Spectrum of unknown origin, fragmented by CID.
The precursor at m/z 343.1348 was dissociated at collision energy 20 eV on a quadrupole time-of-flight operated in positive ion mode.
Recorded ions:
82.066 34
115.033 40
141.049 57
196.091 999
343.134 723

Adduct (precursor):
[M+H]+
Determine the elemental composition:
C16H18N6OS
Tentative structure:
Cc1csc(N2CCN(Cc3nc(-c4cccnc4)no3)CC2)n1
